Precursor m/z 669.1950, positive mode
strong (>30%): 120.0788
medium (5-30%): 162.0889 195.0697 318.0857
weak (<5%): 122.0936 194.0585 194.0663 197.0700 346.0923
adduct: [2M+Na]+
neutral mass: 323.1028
formula: C11H16F3N5OS
smiles: CC1CCN(C(=O)CSc2nnnn2CC(F)(F)F)CC1
instrument: Bruker timsTOF Pro 2
collision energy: 60 eV
ccs: 243.0
